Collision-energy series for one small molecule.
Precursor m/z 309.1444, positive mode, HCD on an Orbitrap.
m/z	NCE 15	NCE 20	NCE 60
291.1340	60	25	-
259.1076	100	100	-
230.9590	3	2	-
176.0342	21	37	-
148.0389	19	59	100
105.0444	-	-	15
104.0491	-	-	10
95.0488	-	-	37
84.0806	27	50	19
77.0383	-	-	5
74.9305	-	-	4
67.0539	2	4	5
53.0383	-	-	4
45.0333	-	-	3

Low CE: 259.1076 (C14H15N2O3+) most intense. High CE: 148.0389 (C8H6NO2+) most intense.
{"adduct": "[M+H]+", "fragments": "291.1340 C15H19N2O4+, 259.1076 C14H15N2O3+, 176.0342 C9H6NO3+, 148.0389 C8H6NO2+, 95.0488 C6H7O+, 84.0806 C5H10N+", "formula": "C15H20N2O5", "smiles": "COCCC(C)(O)CNC(=O)Cn1c(=O)oc2ccccc21"}
